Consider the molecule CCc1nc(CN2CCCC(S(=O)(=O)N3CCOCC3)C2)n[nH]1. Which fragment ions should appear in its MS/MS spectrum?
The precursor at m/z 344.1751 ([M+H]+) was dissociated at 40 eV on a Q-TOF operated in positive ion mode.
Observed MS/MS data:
mass/charge,height (%),Ion
82.0659,6,C5H8N+
84.0812,19,C5H10N+
96.0812,35,C6H10N+
98.0970,9,C6H12N+
110.0719,25,C5H8N3+
139.0984,15,C6H11N4+
165.1136,8,C8H13N4+
193.1456,100,C10H17N4+
Collision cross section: 179.1
